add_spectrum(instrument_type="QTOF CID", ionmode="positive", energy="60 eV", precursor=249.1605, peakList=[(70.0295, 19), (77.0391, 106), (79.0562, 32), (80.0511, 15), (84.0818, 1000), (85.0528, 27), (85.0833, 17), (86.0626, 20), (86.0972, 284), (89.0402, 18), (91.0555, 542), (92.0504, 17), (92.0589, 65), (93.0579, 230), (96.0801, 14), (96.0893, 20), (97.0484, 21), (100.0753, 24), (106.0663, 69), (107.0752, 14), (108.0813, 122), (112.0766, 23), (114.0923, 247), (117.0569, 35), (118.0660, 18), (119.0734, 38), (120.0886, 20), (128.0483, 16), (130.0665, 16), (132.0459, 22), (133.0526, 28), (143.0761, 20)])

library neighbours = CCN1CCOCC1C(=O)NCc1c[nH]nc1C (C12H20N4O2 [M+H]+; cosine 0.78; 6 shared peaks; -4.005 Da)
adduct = [M+H]+
formula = C14H20N2O2
fragments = 114.0923 C6H12NO+; 108.0813 C7H10N+; 106.0663 C7H8N+; 93.0579 C6H7N+; 91.0555 C7H7+; 86.0972 C5H12N+; 84.0818 C5H10N+; 77.0391 C6H5+
smiles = CCN1CCOC(C(=O)Nc2cccc(C)c2)C1
name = 4-ethyl-N-(3-methylphenyl)morpholine-2-carboxamide
